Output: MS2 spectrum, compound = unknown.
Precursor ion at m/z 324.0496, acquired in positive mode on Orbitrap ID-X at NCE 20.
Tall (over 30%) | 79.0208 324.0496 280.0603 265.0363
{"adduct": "[M+H-H2O]+", "precursor_ion": "C17H10NO6+", "fragments": "280.0603 C16H10NO4+; 265.0363 C15H7NO4+", "formula": "C17H11NO7", "rdbe": "13", "name": "Aristolochic acid", "smiles": "COc1cccc2c1cc([N+](=O)[O-])c1c(C(=O)O)cc3c(c12)OCO3"}
